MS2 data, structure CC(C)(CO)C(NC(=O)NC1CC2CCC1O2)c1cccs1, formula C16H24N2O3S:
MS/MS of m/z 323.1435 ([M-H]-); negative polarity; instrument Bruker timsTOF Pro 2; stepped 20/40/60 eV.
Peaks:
1) 82.9965(7) <C4H3S->
2) 100.0770(4) <C5H10NO->
3) 154.0692(31) <C8H12NS->
4) 180.0484(5) <C9H10NOS->
5) 184.0799(19) <C9H14NOS->
6) 209.1296(32) <C11H17N2O2->
7) 210.0591(20) <C10H12NO2S->
8) 323.1432(100) <C16H23N2O3S->
CCS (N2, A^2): 177.2
